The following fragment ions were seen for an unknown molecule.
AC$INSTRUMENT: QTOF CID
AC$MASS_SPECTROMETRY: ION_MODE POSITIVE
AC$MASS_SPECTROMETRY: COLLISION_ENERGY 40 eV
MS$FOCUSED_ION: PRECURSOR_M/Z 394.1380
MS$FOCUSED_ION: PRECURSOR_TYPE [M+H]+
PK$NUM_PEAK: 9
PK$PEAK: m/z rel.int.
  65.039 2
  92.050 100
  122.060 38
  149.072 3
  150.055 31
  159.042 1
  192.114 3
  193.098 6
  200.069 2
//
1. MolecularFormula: C19H18F3N3O3
2. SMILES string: C1(c2ccc(C(F)(F)F)cc2)C(=O)NCCN1C(=O)c1ncc(C)cc1OC
